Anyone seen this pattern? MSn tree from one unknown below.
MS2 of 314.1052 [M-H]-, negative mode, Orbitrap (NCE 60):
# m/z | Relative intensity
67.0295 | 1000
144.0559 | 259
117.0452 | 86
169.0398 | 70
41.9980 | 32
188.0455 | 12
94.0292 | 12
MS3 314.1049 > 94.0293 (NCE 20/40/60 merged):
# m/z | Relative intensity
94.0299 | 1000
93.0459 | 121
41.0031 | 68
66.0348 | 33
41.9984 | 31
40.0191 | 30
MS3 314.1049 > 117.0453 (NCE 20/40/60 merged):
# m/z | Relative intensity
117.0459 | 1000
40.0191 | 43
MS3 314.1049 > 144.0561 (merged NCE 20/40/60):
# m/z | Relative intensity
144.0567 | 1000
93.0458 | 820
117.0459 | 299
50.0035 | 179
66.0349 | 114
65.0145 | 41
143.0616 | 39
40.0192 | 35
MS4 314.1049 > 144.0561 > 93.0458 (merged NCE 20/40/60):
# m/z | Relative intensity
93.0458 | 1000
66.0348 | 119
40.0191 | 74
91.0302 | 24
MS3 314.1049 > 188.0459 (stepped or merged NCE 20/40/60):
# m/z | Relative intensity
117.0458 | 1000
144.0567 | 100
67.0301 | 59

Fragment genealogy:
C18H12N5O- -(C10H6N2O)-> C8H6N3- -(C3HN)-> C5H5N2-
Write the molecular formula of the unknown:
C18H13N5O
Compound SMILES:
O=C(Nc1cccc2ncccc12)c1ccc(-n2cccn2)nc1
